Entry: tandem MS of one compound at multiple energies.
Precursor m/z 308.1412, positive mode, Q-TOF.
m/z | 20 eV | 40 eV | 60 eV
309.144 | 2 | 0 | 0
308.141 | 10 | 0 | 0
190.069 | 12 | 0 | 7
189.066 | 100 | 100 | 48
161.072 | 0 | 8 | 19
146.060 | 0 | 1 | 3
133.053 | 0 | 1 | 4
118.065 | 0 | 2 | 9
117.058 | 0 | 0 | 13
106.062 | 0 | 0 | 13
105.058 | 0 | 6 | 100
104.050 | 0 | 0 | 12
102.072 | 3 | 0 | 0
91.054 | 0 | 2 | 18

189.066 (C10H9N2O2+) rules the low-energy spectrum, and 105.058 (C7H7N+) rules the high-energy one.
ADDUCT	[M+H]+
FORMULA	C15H18FN3O3
SMILES	O=C1NCCN1c1ccc(C(=O)N2CC(F)CC2CO)cc1
